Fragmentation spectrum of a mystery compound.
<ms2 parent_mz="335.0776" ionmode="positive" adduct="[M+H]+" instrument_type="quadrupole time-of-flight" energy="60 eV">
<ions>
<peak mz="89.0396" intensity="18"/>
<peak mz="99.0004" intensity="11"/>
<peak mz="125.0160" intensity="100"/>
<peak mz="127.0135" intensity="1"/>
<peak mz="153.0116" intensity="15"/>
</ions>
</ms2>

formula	C14H14ClF3N2O2
smiles	Cc1c(Cl)cccc1C(=O)N1CC(C(N)=O)C(C(F)(F)F)C1
name	(3S,4S)-1-(3-chloro-2-methylbenzoyl)-4-(trifluoromethyl)pyrrolidine-3-carboxamide
